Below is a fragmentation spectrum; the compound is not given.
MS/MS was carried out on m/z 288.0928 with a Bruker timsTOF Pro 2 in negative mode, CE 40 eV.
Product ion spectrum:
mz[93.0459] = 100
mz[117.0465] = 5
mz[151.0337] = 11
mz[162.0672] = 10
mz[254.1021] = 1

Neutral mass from [M-H]-: 288.0928 + 1.0073 = 289.1001 Da.
Taking C13H15N5OS from the 34 candidates at 10 ppm (+1.2 ppm error, RDBE 9).
Reading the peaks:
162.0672 C8H8N3O-, loss of C5H6N2S
151.0337 C7H7N2S-, loss of C6H7N3O
93.0459 C5H5N2-, loss of C8H9N3OS
Here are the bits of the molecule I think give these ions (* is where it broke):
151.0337 *C1CCc2nc(N)sc2C1
93.0459 *c1cnnc(C)c1
Annotation: Cc1cc(C(=O)NC2CCc3nc(N)sc3C2)cnn1, C13H15N5OS
